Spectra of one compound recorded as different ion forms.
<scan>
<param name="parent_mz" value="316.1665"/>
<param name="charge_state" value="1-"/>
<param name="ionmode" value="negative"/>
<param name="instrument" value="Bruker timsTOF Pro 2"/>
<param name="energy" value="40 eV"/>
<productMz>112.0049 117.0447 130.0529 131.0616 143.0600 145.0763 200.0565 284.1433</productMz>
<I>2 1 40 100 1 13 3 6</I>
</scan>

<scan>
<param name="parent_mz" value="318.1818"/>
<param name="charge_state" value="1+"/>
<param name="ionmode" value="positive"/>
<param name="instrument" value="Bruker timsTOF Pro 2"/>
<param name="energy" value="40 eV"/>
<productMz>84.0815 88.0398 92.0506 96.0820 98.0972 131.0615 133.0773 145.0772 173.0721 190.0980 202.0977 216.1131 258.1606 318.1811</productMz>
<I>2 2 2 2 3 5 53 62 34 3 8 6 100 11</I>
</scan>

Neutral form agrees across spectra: 317.1738 from 316.1665 as [M-H]-; 317.1745 from 318.1818 as [M+H]+.
Predicted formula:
C17H23N3O3
Major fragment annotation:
from the [M-H]- precursor, 284.1433 C16H18N3O2-; 145.0763 C9H9N2-; 131.0616 C8H7N2-; 130.0529 C5H8NO3-
Can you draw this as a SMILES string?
COC(=O)C(CC(C)C)NC(=O)Cn1c(C)nc2ccccc21
What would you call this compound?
methyl 4-methyl-2-[2-(2-methyl-1H-1,3-benzodiazol-1-yl)acetamido]pentanoate
